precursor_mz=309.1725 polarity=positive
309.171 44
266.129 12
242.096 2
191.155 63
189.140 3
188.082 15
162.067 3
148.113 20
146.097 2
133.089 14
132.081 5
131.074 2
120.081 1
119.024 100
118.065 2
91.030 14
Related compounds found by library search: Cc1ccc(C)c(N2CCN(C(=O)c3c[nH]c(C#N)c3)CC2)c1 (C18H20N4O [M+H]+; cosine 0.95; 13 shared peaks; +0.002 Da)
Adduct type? [M+H]+
Monoisotopic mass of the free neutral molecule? 308.1637
Which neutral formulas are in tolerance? C15H21FN4O2 (+1.2 ppm), C15H29FOS2 (+2.7 ppm), C18H20N4O (+4.9 ppm), C8H18F2N10O (+6.2 ppm); 24 CHNOPSFCl formulas within 10 ppm
What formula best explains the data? C18H20N4O
Assign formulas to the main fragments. 191.155 C12H19N2+; 188.082 C10H10N3O+; 148.113 C10H14N+; 133.089 C9H11N+; 119.024 C6H3N2O+
Structure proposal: c1ccc(N2CCN(C(=O)c3c[nH]c(C#N)c3)CC2)c(C)c1C
Identity: 4-[4-(2,3-dimethylphenyl)piperazine-1-carbonyl]-1H-pyrrole-2-carbonitrile
Instrument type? Bruker timsTOF Pro 2
Energy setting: 20/40/60 eV combined
